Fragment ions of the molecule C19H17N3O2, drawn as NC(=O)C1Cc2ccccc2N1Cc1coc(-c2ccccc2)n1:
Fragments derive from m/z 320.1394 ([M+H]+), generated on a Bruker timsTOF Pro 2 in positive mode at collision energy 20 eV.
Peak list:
BEGIN PEAKS
103.055: 7 <C8H7+>,
130.066: 9 <C9H8N+>,
158.061: 57 <C10H8NO+>,
275.119: 100 <C18H15N2O+>,
320.140: 23 <C19H18N3O2+>
END PEAKS
Ion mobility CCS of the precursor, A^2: 174.3
